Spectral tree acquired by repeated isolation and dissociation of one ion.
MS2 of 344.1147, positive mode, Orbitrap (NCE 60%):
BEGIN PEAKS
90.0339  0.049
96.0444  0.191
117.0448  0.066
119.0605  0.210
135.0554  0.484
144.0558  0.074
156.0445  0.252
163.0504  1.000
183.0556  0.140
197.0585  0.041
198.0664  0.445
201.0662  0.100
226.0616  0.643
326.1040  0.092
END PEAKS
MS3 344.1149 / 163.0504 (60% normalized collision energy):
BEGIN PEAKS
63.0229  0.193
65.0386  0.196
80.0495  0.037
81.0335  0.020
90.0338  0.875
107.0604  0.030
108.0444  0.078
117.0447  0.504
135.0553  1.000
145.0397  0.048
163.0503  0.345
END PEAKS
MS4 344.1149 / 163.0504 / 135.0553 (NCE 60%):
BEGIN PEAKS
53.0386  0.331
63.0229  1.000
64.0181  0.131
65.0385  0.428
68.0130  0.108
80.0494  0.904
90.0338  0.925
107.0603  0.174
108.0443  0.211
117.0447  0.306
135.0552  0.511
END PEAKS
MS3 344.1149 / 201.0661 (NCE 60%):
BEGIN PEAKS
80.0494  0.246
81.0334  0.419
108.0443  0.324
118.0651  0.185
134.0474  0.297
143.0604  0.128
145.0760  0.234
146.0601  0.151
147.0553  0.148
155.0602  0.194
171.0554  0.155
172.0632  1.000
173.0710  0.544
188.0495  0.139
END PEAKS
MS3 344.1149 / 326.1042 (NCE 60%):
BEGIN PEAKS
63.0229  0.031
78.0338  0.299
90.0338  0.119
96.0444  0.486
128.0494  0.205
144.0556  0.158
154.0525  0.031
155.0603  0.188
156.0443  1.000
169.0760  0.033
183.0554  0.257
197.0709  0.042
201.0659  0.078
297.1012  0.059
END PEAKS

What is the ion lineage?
C19H14N5O2+, minus H2O gives C19H12N5O+
Anyone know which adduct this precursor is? [M+H]+. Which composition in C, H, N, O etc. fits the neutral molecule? C19H13N5O2. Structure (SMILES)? O=C(Nc1ccc2nc(-c3ccco3)[nH]c2c1)c1cccn2ccnc12.
